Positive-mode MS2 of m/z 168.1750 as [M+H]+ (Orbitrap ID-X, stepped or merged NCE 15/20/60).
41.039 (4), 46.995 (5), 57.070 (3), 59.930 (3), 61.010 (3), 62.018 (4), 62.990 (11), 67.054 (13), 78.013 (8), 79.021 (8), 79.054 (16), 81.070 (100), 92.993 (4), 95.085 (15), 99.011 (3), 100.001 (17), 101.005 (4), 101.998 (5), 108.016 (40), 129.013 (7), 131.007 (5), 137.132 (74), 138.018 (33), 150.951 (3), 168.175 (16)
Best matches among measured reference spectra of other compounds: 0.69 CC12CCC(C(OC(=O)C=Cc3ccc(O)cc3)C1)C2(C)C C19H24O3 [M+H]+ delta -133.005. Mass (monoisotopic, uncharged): 167.1674. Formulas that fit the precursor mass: C11H21N (+1.9 ppm). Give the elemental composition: C11H21N. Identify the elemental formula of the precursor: C11H22N+. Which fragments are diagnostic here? 57.070 = butyl cation. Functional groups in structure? secondary amine. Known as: N,2,3,3-tetramethylbicyclo[2.2.1]heptan-2-amine. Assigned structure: CC1(NC)C2CCC(C2)C1(C)C. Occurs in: Wettsteinia inversa.
